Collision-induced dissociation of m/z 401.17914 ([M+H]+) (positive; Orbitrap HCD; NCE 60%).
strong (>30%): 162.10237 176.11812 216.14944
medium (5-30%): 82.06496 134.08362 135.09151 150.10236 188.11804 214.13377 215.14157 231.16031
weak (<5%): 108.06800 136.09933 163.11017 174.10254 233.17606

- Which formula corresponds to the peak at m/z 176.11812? C10H14N3+
- Neutral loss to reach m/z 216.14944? C8H8FNOS
- Molecular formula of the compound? C21H25FN4OS
- What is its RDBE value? 11
- Putative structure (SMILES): O=C(CSc1ccc(F)cc1)NC1CCN(c2cc3c(nn2)CCCC3)CC1
